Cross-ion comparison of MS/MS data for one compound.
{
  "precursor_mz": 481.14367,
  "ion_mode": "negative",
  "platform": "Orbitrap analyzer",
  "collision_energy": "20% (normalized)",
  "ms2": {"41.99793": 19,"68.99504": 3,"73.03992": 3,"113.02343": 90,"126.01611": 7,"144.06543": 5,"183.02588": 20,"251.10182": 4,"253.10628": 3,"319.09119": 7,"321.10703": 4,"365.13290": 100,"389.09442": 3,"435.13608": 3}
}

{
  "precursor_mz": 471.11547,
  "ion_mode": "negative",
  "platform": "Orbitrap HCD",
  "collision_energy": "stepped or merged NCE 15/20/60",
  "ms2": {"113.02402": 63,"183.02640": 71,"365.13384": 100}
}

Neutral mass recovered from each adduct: 436.1455 from 481.14367 as [M+HCOO]-; 436.1461 from 471.11547 as [M+Cl]-.
Formula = C18H23F3N2O7
Fragments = from the [M+Cl]- precursor, 365.13384 C15H20F3N2O5-; 113.02402 C5H5O3-
Name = ethyl 6-hydroxy-1-methyl-2-oxo-6-(trifluoromethyl)-4-(3,4,5-trimethoxyphenyl)hexahydro-5-pyrimidinecarboxylate
Smiles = CCOC(=O)C1C(c2cc(OC)c(OC)c(OC)c2)NC(=O)N(C)C1(O)C(F)(F)F
